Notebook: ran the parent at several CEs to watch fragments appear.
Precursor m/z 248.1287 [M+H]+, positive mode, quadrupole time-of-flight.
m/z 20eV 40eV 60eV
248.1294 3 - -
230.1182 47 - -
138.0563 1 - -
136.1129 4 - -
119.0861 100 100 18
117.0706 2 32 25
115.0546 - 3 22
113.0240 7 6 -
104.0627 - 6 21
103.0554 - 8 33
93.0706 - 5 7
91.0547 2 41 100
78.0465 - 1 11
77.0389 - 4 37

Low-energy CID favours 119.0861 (C9H11+), whereas high-energy CID favours 91.0547 (C7H7+).
formula: C14H17NO3
smiles: Cc1ccc(CCNC(=O)C2CC2C(=O)O)cc1
